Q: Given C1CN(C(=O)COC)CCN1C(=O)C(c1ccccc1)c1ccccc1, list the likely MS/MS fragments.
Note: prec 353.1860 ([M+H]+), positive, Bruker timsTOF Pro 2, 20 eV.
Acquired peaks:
116.071 3
159.113 100
167.086 56
353.187 44
Ion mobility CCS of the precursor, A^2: 186.0
